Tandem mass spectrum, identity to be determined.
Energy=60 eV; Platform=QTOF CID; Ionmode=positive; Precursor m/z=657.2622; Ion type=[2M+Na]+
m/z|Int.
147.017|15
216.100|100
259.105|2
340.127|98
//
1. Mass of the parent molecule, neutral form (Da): 317.1376
2. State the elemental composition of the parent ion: C32H38N6NaO8+
3. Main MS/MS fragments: 340.127 C16H19N3NaO4+, 216.100 C11H15NNaO2+, 147.017 C5H4N2NaO2+
4. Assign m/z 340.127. C16H19N3NaO4+
5. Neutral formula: C16H19N3O4
6. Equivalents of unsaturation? 9
7. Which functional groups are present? urea; benzene ring
8. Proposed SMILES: CCN(Cc1cccc2c1OCCO2)C(=O)Nc1cc(C)on1
9. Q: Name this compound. 1-[(2,3-dihydro-1,4-benzodioxin-5-yl)methyl]-1-ethyl-3-(5-methyl-1,2-oxazol-3-yl)urea
